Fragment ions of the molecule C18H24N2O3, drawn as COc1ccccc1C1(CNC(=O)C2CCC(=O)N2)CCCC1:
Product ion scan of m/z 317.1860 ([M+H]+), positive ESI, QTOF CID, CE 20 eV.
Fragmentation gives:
- Masse 81.0705 Int. 8 <C6H9+>
- Masse 84.0447 Int. 18 <C4H6NO+>
- Masse 91.0546 Int. 3 <C7H7+>
- Masse 98.0968 Int. 17 <C6H12N+>
- Masse 121.0652 Int. 80 <C8H9O+>
- Masse 129.0665 Int. 63 <C5H9N2O2+>
- Masse 181.1341 Int. 5 <C10H17N2O+>
- Masse 189.1286 Int. 11 <C13H17O+>
- Masse 206.1554 Int. 7 <C13H20NO+>
- Masse 209.1293 Int. 100 <C11H17N2O2+>
- Masse 317.1867 Int. 83 <C18H25N2O3+>
